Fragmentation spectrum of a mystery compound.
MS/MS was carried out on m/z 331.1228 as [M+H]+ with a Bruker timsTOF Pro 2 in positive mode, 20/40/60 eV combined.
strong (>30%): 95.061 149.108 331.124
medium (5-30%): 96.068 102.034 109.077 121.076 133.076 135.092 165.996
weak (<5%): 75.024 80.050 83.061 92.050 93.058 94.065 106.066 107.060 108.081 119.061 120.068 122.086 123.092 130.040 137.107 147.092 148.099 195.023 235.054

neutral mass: 330.1150
precursor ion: C16H19N4O2S+
fragments: 149.108 C9H13N2+; 102.034 C7H4N+; 95.061 C5H7N2+
formula: C16H18N4O2S
rdbe: 10
groups: nitrile; sulfonamide; benzene ring; piperidine; pyrazole
smiles: Cc1cc(C2CCCCN2S(=O)(=O)c2cccc(C#N)c2)[nH]n1
